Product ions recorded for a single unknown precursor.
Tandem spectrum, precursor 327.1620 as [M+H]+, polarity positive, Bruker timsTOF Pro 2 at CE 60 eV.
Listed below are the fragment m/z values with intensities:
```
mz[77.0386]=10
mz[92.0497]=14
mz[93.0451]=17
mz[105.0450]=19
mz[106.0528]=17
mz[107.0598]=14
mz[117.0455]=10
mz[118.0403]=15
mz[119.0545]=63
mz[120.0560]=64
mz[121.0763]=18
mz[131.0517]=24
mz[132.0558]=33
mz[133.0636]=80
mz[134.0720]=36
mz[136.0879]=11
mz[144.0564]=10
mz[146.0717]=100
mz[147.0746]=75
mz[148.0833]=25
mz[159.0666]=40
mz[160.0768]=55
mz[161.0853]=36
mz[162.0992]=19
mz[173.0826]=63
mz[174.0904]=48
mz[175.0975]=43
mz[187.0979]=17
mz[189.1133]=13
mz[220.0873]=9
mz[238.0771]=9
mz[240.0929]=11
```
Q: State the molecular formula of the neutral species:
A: C18H19FN4O
Q: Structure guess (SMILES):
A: CCc1c[nH]c2ncnc(N3CCOC(c4ccccc4F)C3)c12
